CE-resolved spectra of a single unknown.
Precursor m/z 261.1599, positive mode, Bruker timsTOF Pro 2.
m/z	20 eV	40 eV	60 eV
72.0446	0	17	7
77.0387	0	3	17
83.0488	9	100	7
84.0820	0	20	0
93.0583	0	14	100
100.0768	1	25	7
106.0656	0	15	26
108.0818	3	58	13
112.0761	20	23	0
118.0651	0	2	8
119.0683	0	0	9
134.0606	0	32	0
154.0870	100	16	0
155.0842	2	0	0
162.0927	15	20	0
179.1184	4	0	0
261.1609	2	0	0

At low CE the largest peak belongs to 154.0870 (C8H12NO2+); by high CE, 93.0583 (C6H7N+) is largest.
ADDUCT	[M+H]+
FRAGMENTS	162.0927 C10H12NO+, 154.0870 C8H12NO2+, 134.0606 C8H8NO+, 112.0761 C6H10NO+, 108.0818 C7H10N+, 106.0656 C7H8N+, 100.0768 C5H10NO+, 93.0583 C6H7N+
FORMULA	C15H20N2O2
SMILES	CN(C(=O)CCNC(=O)C1CCC1)c1ccccc1
